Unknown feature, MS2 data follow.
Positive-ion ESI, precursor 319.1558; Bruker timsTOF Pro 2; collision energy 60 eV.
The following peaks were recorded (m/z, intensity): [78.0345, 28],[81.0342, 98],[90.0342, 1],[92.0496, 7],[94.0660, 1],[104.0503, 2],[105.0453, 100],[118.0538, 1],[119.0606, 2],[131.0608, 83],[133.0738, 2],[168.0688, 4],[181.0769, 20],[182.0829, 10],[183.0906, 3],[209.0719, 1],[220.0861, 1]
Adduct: [M+H]+
Formula: C19H18N4O
Smiles: c1cncc(CN(Cc2cn3ccccc3n2)Cc2ccco2)c1
